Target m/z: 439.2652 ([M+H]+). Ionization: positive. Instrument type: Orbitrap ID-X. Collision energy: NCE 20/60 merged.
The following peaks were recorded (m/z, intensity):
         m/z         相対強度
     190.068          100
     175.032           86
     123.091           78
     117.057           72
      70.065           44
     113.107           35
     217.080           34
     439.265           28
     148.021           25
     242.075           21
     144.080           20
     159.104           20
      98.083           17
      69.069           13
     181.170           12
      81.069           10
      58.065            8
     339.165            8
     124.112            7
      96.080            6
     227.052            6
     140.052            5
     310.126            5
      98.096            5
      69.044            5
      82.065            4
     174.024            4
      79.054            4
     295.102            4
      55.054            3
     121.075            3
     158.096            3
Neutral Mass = 438.2566
Precursor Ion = C24H35N6S+
Fragments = 242.075 C13H12N3S+, 181.170 C11H21N2+, 123.091 C7H11N2+, 113.107 C6H13N2+, 98.083 C5H10N2+, 81.069 C6H9+, 70.065 C4H8N+, 69.069 C5H9+
Formula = C24H34N6S
Rdbe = 11
Groups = tertiary amine, aniline nitrogen, benzene ring, piperidine, piperazine, imidazole
Smiles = CC(C)c1ccc(-c2cn3nc(N4CCC(CN5CCN(C)CC5)CC4)sc3n2)cc1
